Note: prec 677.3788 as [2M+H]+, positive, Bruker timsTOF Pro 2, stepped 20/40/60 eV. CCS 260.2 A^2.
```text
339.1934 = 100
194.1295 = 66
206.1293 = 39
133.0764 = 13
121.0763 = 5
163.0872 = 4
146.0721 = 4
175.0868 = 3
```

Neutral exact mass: 338.1855. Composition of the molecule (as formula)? C18H22N6O. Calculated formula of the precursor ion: C36H45N12O2+. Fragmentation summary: 339.1934 C18H23N6O+, 206.1293 C11H16N3O+, 194.1295 C10H16N3O+, 175.0868 C10H11N2O+, 163.0872 C9H11N2O+, 146.0721 C8H8N3+, 133.0764 C8H9N2+, 121.0763 C7H9N2+. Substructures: lactam; nitrile; pyridine; pyrazole. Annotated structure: n1(C)cc(C2C(CNc3nccc(C)c3C#N)CCC(=O)N2C)cn1.
